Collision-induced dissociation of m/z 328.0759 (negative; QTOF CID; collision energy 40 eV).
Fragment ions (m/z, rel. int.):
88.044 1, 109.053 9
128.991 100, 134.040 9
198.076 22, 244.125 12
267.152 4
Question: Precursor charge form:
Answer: [M-H]-
Question: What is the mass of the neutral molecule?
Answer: 329.0830
Question: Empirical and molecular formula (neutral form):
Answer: C15H17ClFNO4
Question: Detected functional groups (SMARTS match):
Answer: carboxylic acid, amide, benzene ring, aryl fluoride, aryl chloride
Question: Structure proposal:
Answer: O=C(NCC(C(=O)O)C1CCOCC1)c1c(F)cccc1Cl
